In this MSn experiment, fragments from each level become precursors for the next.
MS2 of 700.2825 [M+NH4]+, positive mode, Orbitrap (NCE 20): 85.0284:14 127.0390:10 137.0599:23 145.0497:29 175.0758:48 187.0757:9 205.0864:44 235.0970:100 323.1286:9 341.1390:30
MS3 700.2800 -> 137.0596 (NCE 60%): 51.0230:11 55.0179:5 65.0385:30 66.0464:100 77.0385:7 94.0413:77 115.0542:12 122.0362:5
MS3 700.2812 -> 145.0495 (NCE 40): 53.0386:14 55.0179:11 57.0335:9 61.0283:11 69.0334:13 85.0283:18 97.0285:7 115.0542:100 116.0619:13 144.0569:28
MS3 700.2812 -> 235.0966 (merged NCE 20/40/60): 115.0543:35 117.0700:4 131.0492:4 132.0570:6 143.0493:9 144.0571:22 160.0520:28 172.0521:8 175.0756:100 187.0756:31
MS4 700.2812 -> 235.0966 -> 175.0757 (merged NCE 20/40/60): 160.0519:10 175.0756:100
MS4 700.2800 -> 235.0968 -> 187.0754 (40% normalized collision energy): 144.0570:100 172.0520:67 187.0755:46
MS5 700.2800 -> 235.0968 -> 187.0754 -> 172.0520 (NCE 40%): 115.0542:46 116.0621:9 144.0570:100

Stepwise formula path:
C32H46NO16+ -(C24H37NO14)-> C8H9O2+
C32H46NO16+ -(C26H37NO12)-> C6H9O4+
C32H46NO16+ -(C19H31NO12)-> C13H15O4+ -(C2H4O2)-> C11H11O2+
C32H46NO16+ -(C19H31NO12)-> C13H15O4+ -(CH4O2)-> C12H11O2+ -(CH3)-> C11H8O2+
FORMULA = C32H42O16
SMILES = OC1C(O)C(CO)OC(Oc2ccc(C3OCC4C(c5ccc(OC6OC(CO)C(O)C(O)C6O)c(OC)c5)OCC34)cc2OC)C1O
NAME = Pinoresinol diglucoside
REPORTED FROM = Eucommia ulmoides, Sedum sarmentosum, Eleutherococcus senticosus
